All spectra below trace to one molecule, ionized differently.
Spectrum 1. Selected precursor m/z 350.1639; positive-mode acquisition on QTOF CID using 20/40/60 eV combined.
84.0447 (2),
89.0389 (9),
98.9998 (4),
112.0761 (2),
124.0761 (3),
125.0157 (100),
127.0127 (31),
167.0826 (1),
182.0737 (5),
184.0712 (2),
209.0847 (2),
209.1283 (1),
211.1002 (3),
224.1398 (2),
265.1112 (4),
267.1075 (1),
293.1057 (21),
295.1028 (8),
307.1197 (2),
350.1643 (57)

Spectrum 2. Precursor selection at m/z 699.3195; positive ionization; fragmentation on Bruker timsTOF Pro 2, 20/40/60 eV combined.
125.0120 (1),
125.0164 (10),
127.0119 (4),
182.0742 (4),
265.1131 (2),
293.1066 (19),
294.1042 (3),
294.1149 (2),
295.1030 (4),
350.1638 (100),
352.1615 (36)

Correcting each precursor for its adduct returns 349.1566 from 350.1639 as [M+H]+, 349.1561 from 699.3195 as [2M+H]+.
FORMULA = C18H24ClN3O2
FRAGMENTS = from the [M+H]+ precursor, 293.1057 C15H18ClN2O2+, 265.1112 C14H18ClN2O+, 182.0737 C10H13ClN+, 125.0157 C7H6Cl+, 89.0389 C7H5+
SMILES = CCN1CC(C(=O)N2CCN(Cc3ccccc3Cl)CC2)CC1=O
